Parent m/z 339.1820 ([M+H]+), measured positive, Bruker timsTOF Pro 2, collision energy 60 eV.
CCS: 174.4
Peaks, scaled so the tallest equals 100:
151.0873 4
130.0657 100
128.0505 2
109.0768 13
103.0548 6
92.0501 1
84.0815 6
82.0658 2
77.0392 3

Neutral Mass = 338.1743
Formula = C19H22N4O2
Smiles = Cc1nc(C2(NC(=O)CCc3c[nH]c4ccccc34)CCCC2)no1
